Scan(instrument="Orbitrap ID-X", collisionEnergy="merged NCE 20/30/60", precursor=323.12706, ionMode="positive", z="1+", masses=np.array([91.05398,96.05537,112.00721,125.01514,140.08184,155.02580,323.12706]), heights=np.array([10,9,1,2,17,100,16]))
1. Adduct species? [M+H]+
2. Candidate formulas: C15H19ClN4O2 (+0.4 ppm), C9H20F2N2O8 (+3.1 ppm), C14H23ClO6 (+4.6 ppm); 29 CHNOPSFCl formulas within 5 ppm
3. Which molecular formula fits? C15H19ClN4O2
4. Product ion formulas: 155.02580 C8H8ClO+; 140.08184 C6H10N3O+; 96.05537 C4H6N3+; 91.05398 C7H7+
5. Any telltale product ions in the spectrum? 125.01514 = chlorobenzyl; 91.05398 = benzyl/tropylium
6. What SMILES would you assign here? c1(CNCc2nnc3n2CCOCC3)ccc(OC)cc1Cl
